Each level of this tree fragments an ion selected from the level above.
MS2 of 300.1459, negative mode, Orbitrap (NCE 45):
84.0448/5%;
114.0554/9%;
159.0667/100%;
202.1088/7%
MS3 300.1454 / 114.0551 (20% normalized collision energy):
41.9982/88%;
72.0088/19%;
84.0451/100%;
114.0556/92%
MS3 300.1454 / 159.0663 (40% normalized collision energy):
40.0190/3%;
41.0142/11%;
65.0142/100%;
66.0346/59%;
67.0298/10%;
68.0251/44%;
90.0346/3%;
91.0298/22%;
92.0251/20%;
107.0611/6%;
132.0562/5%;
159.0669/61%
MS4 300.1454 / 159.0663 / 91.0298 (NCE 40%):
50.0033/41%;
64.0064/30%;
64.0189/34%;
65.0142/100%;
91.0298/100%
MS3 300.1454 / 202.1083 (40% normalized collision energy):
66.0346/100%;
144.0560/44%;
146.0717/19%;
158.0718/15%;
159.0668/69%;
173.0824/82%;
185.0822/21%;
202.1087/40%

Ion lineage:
C15H18N5O2-, minus C10H10N4 gives C5H8NO2-
C15H18N5O2-, minus C5H6O2 gives C10H12N5-
Which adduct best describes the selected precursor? [M-H]-
Deduce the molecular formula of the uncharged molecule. C15H19N5O2
Can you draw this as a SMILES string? O=C(NCCNc1cc(-n2cccc2)ncn1)C1CCCO1
